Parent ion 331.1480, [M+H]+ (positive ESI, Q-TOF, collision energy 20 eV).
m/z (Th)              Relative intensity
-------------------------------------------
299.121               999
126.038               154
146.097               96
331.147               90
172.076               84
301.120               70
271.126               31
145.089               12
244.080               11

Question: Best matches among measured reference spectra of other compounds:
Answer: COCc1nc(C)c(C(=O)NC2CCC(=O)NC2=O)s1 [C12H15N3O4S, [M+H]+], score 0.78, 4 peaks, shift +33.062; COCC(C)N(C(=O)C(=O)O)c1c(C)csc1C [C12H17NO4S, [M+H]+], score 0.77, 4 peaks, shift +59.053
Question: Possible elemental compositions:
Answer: C18H22N2O2S (+1.6 ppm), C13H17F3N6O (-2.6 ppm), C9H23ClN6O5 (-3.4 ppm); 57 CHNOPSFCl formulas within 10 ppm
Question: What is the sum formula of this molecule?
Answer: C18H22N2O2S
Question: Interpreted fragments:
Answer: 299.121 C17H19N2OS+, 271.126 C16H19N2S+, 172.076 C11H10NO+, 146.097 C10H12N+, 126.038 C6H8NS+
Question: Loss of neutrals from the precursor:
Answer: CH4O (methanol) to 299.121
Question: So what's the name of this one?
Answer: 3-[2-(1-methoxyethyl)-4-methyl-1,3-thiazole-5-carbonyl]-2,3,4,5-tetrahydro-1H-3-benzazepine
Question: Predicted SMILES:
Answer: COC(C)c1nc(C)c(C(=O)N2CCc3ccccc3CC2)s1
